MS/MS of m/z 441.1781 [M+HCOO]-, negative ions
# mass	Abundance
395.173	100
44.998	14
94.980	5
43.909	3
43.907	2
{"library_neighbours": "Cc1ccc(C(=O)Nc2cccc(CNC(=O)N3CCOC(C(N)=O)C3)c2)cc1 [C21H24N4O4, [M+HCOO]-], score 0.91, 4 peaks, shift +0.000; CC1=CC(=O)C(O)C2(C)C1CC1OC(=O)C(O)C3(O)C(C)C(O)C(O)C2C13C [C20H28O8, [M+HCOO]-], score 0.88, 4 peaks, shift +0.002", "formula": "C21H24N4O4", "fragments": "395.173 C21H23N4O4-", "smiles": "c12c(cc(C(=O)NCc3ccccc3)n1CC1CCCO1)c(=O)n(C)c(=O)n2C", "instrument": "Orbitrap ID-X", "collision_energy": "NCE 20%"}
